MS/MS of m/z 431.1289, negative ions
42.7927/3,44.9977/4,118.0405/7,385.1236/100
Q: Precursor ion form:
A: [M+HCOO]-
Q: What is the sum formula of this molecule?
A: C20H20ClFN4O
Q: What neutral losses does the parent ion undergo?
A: CH2O2 (formic acid from the adduct) to 385.1236
Q: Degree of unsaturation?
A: 12
Q: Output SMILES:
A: CC(NC(=O)C1CCN(c2ccc(C#N)cn2)CC1)c1ccc(Cl)c(F)c1
Q: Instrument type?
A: Orbitrap ID-X
Q: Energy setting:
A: NCE 20
